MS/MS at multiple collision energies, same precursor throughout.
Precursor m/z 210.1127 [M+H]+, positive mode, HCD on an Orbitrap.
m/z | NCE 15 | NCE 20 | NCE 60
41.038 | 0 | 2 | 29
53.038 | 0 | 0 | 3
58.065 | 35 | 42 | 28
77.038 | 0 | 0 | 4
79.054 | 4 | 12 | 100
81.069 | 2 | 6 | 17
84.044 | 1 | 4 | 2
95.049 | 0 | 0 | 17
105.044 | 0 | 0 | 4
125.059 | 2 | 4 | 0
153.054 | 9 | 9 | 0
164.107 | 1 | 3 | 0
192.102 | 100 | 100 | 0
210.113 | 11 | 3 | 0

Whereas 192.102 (C11H14NO2+) is the most intense fragment under gentle conditions, 79.054 (C6H7+) prevails under harsh ones.
FORMULA: C11H15NO3
SMILES: O=C(O)C1CC=CCC1C(=O)NC1CC1
